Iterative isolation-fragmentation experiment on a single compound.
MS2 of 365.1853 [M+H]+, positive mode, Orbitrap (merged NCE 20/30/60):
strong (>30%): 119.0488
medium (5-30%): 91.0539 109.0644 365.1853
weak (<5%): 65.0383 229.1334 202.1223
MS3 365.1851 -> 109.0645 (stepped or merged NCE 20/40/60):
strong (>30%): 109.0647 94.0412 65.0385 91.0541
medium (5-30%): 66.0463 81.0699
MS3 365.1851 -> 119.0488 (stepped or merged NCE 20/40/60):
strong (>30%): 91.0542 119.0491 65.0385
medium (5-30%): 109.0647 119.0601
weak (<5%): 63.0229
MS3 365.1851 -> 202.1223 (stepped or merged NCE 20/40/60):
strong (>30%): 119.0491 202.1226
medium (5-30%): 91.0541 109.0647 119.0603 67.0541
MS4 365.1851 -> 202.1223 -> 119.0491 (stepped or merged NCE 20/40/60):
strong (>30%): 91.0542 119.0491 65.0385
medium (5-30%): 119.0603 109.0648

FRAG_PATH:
C22H25N2O3+ -(C15H16N2O2)-> C7H9O+
C22H25N2O3+ -(C14H18N2O2)-> C8H7O+
C22H25N2O3+ -(C9H9NO2)-> C13H16NO+ -(C5H9N)-> C8H7O+
{"formula": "C22H24N2O3", "smiles": "Cc1ccc(C(=O)N2CCC(NC(=O)C3Cc4ccccc4O3)CC2)cc1"}
